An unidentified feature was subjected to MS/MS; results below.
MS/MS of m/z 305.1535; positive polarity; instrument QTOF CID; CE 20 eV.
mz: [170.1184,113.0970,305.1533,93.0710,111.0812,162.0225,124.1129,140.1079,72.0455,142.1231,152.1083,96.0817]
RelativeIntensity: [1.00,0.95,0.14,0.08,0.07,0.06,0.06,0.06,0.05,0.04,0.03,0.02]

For [M+H]+ the neutral molecule weighs 305.1535 - 1.0073 = 304.1462.
Accurate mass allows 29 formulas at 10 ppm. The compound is C13H24N2O4S (+1.8 ppm, 3 rings plus double bonds).
Here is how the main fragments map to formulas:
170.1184 C9H16NO2+, loss of C4H9NO2S
162.0225 C5H8NO3S+, loss of C8H17NO
142.1231 C8H16NO+, loss of C5H9NO3S
140.1079 C8H14NO+, loss of C5H11NO3S
124.1129 C8H14N+, loss of C5H11NO4S
113.0970 C7H13O+, loss of C6H12N2O3S
111.0812 C7H11O+, loss of C6H14N2O3S
93.0710 C7H9+, loss of C6H16N2O4S
72.0455 C3H6NO+, loss of C10H19NO3S
Assign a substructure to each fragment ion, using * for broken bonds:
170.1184 *C(=O)N(C)CCC1CCOCC1
162.0225 *C(=O)N1CCS(=O)(=O)CC1
142.1231 *N(C)CCC1CCOCC1
140.1079 *N(C)CCC1CCOCC1
Identified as CN(CCC1CCOCC1)C(=O)N1CCS(=O)(=O)CC1 (molecular formula C13H24N2O4S).
